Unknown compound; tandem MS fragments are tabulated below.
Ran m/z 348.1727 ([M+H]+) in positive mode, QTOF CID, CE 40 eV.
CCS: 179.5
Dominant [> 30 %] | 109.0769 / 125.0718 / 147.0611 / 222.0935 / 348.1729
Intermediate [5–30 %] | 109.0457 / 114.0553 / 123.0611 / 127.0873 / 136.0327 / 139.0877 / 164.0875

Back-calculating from [M+H]+, 348.1727 - 1.0073 yields a neutral mass of 347.1654 Da.
Elemental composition C18H22FN3O3 (+2.6 ppm, RDBE 9), picked from 52 formulas within 10 ppm.
Top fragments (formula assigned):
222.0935 C12H13FNO2+, loss of C6H10N2O
164.0875 C10H11FN+, loss of C8H12N2O3
147.0611 C10H8F+, loss of C8H15N3O3
127.0873 C6H11N2O+, loss of C12H12FNO2
123.0611 C8H8F+, loss of C10H15N3O3
114.0553 C5H8NO2+, loss of C13H15FN2O
109.0457 C7H6F+, loss of C11H17N3O3; fluorobenzyl
Result: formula C18H22FN3O3, SMILES Cc1nn(C)c(C)c1OCC(=O)N1CC(O)CC1c1cccc(F)c1
